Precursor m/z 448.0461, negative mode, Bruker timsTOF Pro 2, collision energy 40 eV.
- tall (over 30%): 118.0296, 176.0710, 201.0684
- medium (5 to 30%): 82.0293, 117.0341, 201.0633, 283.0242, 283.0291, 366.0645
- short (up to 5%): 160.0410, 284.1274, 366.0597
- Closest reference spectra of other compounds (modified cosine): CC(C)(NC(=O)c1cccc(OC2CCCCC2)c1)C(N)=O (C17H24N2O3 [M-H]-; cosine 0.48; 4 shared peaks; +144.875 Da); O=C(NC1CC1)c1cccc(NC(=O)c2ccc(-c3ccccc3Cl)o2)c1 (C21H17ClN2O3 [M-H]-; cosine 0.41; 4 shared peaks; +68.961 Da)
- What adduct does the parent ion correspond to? [M+HCOO]-
- Possible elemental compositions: C18H15ClN3O4P (-2.4 ppm), C19H15Cl2N3O3 (-2.9 ppm), C10H17ClF3NO10 (-3.5 ppm), C18H14NO8P (+5.4 ppm), C11H17F3N5O2PS2 (-8.5 ppm); 220 CHNOPSFCl formulas within 10 ppm
- Based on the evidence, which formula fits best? C19H15Cl2N3O3
- Determine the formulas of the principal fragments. 366.0645 C19H13ClN3O3-, 176.0710 C10H10NO2-, 118.0296 C7H4NO-
- Inferred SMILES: c1ccc(C(=O)NC2CC2)cc1OCc1nnc(-c2ccc(Cl)cc2Cl)o1
